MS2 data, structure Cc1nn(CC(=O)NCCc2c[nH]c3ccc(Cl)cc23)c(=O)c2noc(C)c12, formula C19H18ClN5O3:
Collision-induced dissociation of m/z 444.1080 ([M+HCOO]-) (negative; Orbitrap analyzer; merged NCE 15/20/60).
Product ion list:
peak_mz	Abundance	annotation
41.9979	18	CNO-
82.0289	11
99.0191	23
123.0554	26
134.0350	22
398.1004	100
